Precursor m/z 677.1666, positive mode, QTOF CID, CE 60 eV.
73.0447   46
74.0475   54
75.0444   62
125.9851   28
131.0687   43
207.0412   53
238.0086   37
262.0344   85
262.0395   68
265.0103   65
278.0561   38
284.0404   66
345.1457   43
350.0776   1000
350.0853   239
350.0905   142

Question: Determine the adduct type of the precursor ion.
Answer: [2M+Na]+
Question: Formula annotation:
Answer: C13H17N3O5S
Question: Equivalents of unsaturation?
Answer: 7
Question: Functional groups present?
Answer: amide; lactam; sulfonamide; benzene ring; piperazine
Question: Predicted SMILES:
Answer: CON(C)C(=O)c1cccc(S(=O)(=O)N2CCNC(=O)C2)c1
